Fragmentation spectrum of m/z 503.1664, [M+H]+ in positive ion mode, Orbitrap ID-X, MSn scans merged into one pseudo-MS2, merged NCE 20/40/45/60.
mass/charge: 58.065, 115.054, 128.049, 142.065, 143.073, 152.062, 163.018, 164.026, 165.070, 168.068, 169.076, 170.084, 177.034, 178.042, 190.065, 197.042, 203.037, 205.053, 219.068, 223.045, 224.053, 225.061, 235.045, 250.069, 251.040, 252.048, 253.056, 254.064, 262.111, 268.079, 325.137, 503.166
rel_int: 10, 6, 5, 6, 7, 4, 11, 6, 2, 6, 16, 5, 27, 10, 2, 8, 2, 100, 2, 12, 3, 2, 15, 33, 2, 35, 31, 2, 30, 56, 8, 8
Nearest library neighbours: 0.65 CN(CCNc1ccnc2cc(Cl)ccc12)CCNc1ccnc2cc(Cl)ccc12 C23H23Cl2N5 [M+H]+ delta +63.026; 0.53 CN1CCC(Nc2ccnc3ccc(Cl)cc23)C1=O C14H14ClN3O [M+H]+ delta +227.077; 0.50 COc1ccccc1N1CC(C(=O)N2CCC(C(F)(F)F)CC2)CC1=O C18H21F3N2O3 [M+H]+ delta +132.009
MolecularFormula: C28H27ClN4OS
Label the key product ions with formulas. 268.079 C16H14NOS+, 262.111 C14H17ClN3+, 252.048 C15H10NOS+, 250.069 C16H12NS+, 235.045 C15H9NS+, 223.045 C14H9NS+, 205.053 C11H10ClN2+, 169.076 C11H9N2+
Which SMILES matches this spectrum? Cc1ccc(NCCN(C)CCNc2ccnc3cc(Cl)ccc23)c2c(=O)c3ccccc3sc12
